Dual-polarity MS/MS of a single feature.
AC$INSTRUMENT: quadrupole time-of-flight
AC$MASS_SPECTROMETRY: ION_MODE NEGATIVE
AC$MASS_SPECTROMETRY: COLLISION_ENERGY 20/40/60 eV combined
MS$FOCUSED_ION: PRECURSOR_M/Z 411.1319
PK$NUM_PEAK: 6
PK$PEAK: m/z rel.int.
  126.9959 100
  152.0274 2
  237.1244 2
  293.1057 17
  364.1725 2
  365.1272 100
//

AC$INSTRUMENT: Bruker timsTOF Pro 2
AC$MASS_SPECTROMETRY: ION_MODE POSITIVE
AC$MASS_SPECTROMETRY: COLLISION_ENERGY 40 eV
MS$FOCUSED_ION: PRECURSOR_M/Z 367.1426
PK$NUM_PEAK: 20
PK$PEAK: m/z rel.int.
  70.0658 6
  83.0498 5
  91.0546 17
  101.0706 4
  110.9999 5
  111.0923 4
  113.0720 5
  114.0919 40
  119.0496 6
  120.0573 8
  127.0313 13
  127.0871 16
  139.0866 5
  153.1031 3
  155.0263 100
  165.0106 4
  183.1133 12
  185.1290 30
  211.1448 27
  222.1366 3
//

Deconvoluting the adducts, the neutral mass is 366.1337 from 411.1319 as [M+HCOO]-, 366.1353 from 367.1426 as [M+H]+.
Q: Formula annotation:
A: C18H23ClN2O4
Q: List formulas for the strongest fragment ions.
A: from the [M+H]+ precursor, 211.1448 C11H19N2O2+, 185.1290 C9H17N2O2+, 155.0263 C8H8ClO+, 114.0919 C6H12NO+, 91.0546 C7H7+
Q: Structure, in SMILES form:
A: CC(Oc1ccccc1Cl)C(=O)NC1CCN(C2CCOCC2)C1=O
